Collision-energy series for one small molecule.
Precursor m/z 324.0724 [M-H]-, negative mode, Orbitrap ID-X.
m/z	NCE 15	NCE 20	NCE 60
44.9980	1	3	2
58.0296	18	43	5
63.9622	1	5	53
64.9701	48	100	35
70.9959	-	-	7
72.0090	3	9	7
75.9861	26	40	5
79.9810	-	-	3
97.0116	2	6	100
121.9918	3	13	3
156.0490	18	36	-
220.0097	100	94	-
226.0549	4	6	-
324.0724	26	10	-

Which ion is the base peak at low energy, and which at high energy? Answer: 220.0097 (C7H10NO3S2-) and 97.0116 (C5H5S-), respectively.
- Which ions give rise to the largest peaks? 220.0097 C7H10NO3S2-; 156.0490 C7H10NOS-; 121.9918 C2H4NO3S-; 97.0116 C5H5S-; 75.9861 CH2NOS-; 64.9701 HO2S-; 63.9622 O2S-; 58.0296 C2H4NO-
- From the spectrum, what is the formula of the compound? C15H19NO3S2
- Structure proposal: O=S(=O)(CCc1ccccc1)NCC(O)c1sccc1C
